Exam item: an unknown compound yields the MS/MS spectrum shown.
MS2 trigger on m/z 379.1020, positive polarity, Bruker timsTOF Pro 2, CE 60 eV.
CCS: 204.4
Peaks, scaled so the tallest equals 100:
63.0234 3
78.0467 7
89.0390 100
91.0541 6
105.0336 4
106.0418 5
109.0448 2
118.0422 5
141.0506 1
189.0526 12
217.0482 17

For [M+H]+ the neutral molecule weighs 379.1020 - 1.0073 = 378.0947.
formula_candidates=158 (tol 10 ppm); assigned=C17H13F3N4O3; error=+2.0 ppm; rdbe=12
Fragment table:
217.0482 C10H8F3O2+, loss of C7H6N4O
189.0526 C9H8F3O+, loss of C8H6N4O2
105.0336 C7H5O+, loss of C10H9F3N4O2; benzoyl
91.0541 C7H7+, loss of C10H7F3N4O3; benzyl/tropylium
89.0390 C7H5+, loss of C10H9F3N4O3
Annotation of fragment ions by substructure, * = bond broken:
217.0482 *C(=O)c1ccc(COCC(F)(F)F)cc1
189.0526 *c1ccc(COCC(F)(F)F)cc1
91.0541 *Cc1ccc(*)cc1
89.0390 *Cc1ccc(*)cc1
Formula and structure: C17H13F3N4O3; O=C(Oc1ccc(-n2cnnn2)cc1)c1ccc(COCC(F)(F)F)cc1
